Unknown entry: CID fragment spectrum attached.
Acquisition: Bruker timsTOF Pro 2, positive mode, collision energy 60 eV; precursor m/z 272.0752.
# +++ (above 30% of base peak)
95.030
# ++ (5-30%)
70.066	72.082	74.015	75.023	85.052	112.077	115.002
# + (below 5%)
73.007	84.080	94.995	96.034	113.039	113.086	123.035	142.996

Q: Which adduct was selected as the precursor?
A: [M+H]+
Q: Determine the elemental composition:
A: C12H14FNO3S
Q: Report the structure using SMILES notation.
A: O=C(CS(=O)(=O)c1ccc(F)cc1)N1CCCC1
